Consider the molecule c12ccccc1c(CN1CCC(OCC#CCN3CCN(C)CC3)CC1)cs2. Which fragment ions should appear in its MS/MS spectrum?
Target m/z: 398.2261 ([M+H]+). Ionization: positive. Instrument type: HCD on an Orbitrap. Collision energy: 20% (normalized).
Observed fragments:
[82.065,71] <C5H8N+>
[98.083,28] <C5H10N2+>
[147.026,773] <C9H7S+>
[149.107,81] <C9H13N2+>
[151.122,30] <C9H15N2+>
[167.117,30] <C9H15N2O+>
[169.133,109] <C9H17N2O+>
[398.226,999] <C23H32N3OS+>
